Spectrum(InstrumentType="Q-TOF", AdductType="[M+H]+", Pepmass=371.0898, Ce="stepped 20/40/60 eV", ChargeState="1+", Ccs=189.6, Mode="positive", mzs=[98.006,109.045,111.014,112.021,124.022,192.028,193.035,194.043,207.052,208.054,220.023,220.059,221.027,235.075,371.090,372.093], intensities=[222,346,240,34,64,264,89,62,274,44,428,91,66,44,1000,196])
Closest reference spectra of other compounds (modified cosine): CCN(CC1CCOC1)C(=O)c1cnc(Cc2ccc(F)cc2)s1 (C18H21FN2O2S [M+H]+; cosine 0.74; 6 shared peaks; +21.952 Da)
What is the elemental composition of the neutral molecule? C16H19FN2O3S2
Fragment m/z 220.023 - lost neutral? C5H13NO2S
SMILES: CCS(=O)(=O)CC(C)NC(=O)c1cnc(Cc2ccc(F)cc2)s1
